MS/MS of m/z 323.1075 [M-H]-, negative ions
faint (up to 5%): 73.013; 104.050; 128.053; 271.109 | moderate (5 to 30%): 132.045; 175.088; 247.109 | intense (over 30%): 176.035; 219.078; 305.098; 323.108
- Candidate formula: C15H20N2O4S
- Major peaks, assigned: 305.098 C15H17N2O3S-, 247.109 C13H15N2O3-, 219.078 C11H11N2O3-, 176.035 C9H6NO3-, 175.088 C10H11N2O-, 132.045 C8H6NO-, 128.053 C6H10NS-
- Name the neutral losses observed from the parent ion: H2O (water) to 305.098
- Unsaturation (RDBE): 7
- Resolved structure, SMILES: CC1CN(C(=O)NCc2cccc(C(=O)O)c2)CCS(=O)C1
- Identity: 3-{[(6-methyl-1-oxo-1lambda4,4-thiazepane-4-carbonyl)amino]methyl}benzoic acid
- MS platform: Bruker timsTOF Pro 2
- Energy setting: 20 eV
- Collision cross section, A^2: 174.1
